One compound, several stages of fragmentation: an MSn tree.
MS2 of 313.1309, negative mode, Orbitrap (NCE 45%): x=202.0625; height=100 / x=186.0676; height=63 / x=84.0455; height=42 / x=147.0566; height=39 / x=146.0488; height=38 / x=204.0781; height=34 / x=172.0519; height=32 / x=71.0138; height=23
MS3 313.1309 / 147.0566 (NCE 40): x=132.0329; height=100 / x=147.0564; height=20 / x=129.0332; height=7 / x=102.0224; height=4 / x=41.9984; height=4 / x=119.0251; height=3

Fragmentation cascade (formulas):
C16H17N4O3-, minus C8H10N2O2 gives C8H7N2O-
Adduct: [M-H]-
Formula: C16H18N4O3
Smiles: CCc1nocc1CN(C)C(=O)c1ccc2[nH]c(=O)n(C)c2c1
Name: N-[(3-ethyl-1,2-oxazol-4-yl)methyl]-N,3-dimethyl-2-oxo-2,3-dihydro-1H-1,3-benzodiazole-5-carboxamide
